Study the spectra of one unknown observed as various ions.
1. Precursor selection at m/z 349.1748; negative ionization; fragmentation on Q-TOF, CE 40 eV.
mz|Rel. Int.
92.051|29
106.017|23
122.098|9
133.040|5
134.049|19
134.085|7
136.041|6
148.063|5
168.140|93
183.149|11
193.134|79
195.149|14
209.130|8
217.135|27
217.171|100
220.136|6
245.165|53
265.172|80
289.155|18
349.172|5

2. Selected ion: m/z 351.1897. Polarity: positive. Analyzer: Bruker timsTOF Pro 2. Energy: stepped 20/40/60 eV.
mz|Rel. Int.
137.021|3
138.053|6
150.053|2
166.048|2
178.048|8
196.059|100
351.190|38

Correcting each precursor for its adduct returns 350.1821 from 349.1748 as [M-H]-; 350.1824 from 351.1897 as [M+H]+.
FORMULA	C16H25F3N2O3
FRAGMENTS	from the [M-H]- precursor, 265.172 C15H22FN2O-; 245.165 C15H21N2O-; 217.171 C14H21N2-; 193.134 C11H17N2O-; 168.140 C10H18NO-
SMILES	O=C(CN1CC(C(=O)O)C(C(F)(F)F)C1)NCCC1CCCCC1
